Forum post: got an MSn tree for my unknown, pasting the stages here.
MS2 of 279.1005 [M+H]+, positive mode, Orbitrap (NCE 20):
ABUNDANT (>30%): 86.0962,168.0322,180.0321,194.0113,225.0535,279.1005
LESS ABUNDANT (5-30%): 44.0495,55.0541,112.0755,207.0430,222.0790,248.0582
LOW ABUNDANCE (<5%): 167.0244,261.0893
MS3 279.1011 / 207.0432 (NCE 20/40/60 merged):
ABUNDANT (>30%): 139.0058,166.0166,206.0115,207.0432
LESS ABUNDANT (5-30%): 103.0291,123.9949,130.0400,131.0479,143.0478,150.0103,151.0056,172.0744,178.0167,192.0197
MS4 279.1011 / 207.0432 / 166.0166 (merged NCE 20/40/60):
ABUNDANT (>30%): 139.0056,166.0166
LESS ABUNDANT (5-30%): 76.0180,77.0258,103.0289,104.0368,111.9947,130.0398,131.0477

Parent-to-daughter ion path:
C13H16ClN4O+, minus C4H8O gives C9H8ClN4+, minus C2H3N gives C7H5ClN3+
1. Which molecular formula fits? C13H15ClN4O
2. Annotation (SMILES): CN(CC1CC1)C(=O)Nc1ccc(Cl)c2cn[nH]c12
